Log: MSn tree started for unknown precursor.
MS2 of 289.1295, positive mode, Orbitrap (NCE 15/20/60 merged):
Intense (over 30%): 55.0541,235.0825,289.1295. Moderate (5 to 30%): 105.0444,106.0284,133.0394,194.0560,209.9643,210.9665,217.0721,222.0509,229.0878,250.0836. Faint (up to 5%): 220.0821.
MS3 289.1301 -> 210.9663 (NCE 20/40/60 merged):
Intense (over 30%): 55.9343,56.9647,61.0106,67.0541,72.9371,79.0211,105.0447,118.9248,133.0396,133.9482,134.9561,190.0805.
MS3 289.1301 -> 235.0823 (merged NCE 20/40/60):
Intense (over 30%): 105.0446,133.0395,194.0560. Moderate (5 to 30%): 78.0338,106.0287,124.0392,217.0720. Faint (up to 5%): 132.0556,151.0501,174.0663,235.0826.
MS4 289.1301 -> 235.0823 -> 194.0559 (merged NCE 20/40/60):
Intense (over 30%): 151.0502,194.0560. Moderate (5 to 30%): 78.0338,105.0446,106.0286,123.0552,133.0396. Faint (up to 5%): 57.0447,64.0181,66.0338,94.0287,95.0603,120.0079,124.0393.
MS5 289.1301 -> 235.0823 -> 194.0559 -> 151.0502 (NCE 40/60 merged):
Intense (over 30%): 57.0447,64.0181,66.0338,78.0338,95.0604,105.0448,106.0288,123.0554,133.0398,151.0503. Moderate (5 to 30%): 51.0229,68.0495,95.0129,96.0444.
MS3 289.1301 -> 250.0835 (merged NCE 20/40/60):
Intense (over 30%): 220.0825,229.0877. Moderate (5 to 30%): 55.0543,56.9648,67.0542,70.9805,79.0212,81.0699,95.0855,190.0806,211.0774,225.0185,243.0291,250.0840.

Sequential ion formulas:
C14H17N4O3+ -(C4H6)-> C10H11N4O3+ -(C2H3N)-> C8H8N3O3+ -(CHNO)-> C7H7N2O2+
C14H17N4O3+ -(H7O2)-> C14H10N4O+
Which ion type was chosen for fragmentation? [M+H]+
Formula: C14H16N4O3
Annotation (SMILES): CN(CC1CC1)C(=O)c1ccc2c(=O)[nH]c(=O)n(C)c2n1
